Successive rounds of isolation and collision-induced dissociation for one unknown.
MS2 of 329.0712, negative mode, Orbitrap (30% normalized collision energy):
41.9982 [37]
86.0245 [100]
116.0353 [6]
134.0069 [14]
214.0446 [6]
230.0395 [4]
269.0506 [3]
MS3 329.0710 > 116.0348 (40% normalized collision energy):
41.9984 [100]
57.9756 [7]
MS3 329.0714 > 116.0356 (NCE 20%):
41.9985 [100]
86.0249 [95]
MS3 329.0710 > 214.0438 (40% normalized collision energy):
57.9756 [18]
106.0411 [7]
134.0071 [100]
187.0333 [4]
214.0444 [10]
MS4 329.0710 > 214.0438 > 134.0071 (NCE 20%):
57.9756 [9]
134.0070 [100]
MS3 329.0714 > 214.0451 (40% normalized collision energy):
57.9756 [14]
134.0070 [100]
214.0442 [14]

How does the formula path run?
C15H13N4O3S- -(C11H7N3S)-> C4H6NO3-
C15H13N4O3S- -(C11H7N3S)-> C4H6NO3-
C15H13N4O3S- -(C4H5NO3)-> C11H8N3S- -(C4H4N2)-> C7H4NS-
Question: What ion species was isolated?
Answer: [M-H]-
Question: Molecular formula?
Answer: C15H14N4O3S
Question: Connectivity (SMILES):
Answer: c12ccccc1nc(-c1nccnc1C(=O)NC(CO)CO)s2
